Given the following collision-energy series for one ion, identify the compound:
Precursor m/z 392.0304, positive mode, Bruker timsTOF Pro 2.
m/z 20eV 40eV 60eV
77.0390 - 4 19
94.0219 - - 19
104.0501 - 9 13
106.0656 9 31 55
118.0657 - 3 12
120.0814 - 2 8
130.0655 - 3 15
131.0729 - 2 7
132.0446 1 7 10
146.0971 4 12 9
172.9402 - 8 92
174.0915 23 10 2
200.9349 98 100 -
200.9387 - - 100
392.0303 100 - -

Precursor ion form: [M+H]+
Assign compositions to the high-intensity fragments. 200.9349 C7H3BrFO+, 174.0915 C11H12NO+, 172.9402 C6H3BrF+, 130.0655 C9H8N+, 118.0657 C8H8N+, 106.0656 C7H8N+, 94.0219 C6H3F+, 77.0390 C6H5+
Molecular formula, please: C18H15BrFNO3
Compound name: (5-oxo-1-phenylpyrrolidin-3-yl)methyl 2-bromo-3-fluorobenzoate
Candidate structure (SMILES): C1C(=O)N(c2ccccc2)CC1COC(=O)c1cccc(F)c1Br
